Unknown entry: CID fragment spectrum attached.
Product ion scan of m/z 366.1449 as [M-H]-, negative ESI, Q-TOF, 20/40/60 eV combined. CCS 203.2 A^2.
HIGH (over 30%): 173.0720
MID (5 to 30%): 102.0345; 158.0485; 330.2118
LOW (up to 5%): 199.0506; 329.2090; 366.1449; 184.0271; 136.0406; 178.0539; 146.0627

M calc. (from [M-H]-): 366.1449 + 1.0073 = 367.1522 Da
Of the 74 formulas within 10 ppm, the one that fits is C20H21N3O4 (-2.8 ppm, RDBE 12).
Peak-by-peak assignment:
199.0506 C11H7N2O2-, loss of C9H13NO2
173.0720 C10H9N2O-, loss of C10H11NO3
158.0485 C9H6N2O-, loss of C11H14NO3
102.0345 C7H4N-, loss of C13H16N2O4
Suggested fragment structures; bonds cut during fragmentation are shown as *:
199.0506 *C(=O)Cc1nn(C)c(=O)c2ccccc12
173.0720 *Cc1nn(C)c(=O)c2ccccc12
158.0485 *c1nn(C)c(=O)c2ccccc12
Record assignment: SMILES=COc1cc(C)c(NC(=O)Cc2nn(C)c(=O)c3ccccc23)cc1OC; formula=C20H21N3O4
